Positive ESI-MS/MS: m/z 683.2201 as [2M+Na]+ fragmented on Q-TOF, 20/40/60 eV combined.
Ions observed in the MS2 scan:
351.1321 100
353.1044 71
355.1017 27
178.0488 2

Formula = C15H20ClFN2O3
